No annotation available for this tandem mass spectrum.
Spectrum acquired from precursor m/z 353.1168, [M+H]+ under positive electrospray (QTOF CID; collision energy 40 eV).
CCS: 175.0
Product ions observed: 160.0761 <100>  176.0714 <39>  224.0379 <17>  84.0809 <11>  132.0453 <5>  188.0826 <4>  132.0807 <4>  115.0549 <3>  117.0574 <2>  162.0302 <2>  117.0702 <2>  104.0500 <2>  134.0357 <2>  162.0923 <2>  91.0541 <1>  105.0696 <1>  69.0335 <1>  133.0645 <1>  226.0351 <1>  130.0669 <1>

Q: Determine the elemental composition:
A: C16H20N2O5S
Q: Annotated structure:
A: CC1CCC(C(=O)O)N1S(=O)(=O)c1ccc(N2CCCC2=O)cc1
Q: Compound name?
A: rac-(2R,5R)-5-methyl-1-[4-(2-oxopyrrolidin-1-yl)benzenesulfonyl]pyrrolidine-2-carboxylic acid
